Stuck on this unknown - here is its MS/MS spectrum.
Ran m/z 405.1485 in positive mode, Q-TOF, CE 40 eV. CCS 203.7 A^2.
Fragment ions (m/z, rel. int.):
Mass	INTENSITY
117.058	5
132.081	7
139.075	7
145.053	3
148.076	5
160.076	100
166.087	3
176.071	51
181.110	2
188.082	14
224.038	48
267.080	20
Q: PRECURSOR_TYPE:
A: [M+H]+
Q: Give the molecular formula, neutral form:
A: C20H24N2O5S
Q: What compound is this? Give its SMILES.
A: CCc1ccc(C2COCCN2S(=O)(=O)c2ccc3c(c2)C(C)(C)C(=O)N3)o1
